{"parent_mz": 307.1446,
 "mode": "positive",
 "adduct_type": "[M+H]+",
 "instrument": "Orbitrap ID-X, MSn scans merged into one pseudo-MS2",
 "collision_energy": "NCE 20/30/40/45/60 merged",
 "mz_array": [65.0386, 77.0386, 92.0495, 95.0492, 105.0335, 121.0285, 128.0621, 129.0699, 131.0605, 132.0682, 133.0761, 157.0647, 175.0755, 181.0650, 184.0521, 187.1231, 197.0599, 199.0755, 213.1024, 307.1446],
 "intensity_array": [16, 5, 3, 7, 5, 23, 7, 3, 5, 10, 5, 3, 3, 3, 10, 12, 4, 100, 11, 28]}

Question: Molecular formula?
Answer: C19H18N2O2
Question: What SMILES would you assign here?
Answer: c1cccc(NC2=C3C(=O)c4ccccc4OC3CCC2)c1N
